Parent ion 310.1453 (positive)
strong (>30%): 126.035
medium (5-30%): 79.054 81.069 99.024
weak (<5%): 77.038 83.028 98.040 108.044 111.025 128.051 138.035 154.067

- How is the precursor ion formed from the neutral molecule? [M+H]+
- Which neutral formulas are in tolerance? C9H20FN7O2S (-1.0 ppm), C16H20FNO4 (+1.3 ppm), C14H22F3NOS (+2.0 ppm), C16H23NO3S (-6.0 ppm), C11H23N3O5S (+7.1 ppm); 31 CHNOPSFCl formulas within 10 ppm
- Determine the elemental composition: C16H20FNO4
- Which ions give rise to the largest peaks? 128.051 C6H7FNO+, 126.035 C6H5FNO+, 81.069 C6H9+, 79.054 C6H7+
- What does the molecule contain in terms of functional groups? carboxylic acid; amide; benzene ring; aryl fluoride
- Identify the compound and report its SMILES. C1CC(C(=O)O)CC(C(=O)Nc2ccc(OCC)cc2F)C1
- Substance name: 3-[(4-ethoxy-2-fluorophenyl)carbamoyl]cyclohexane-1-carboxylic acid
- MS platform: Bruker timsTOF Pro 2
- CE: 60 eV
- Collision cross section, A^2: 174.2
